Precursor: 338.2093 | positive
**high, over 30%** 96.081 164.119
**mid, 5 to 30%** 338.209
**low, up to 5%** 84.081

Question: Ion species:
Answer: [M+H]+
Question: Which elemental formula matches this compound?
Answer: C18H23N7
Question: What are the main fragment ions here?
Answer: 164.119 C9H14N3+; 96.081 C6H10N+; 84.081 C5H10N+
Question: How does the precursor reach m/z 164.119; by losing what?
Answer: C9H10N4
Question: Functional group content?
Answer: tertiary amine; benzene ring; pyrrolidine; pyrazole
Question: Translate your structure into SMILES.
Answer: C(C1CCCN1Cc1nnnn1-c1c(C)cccc1C)n1cccn1
Question: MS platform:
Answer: Bruker timsTOF Pro 2
Question: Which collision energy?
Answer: 20 eV
Question: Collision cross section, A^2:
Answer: 178.8
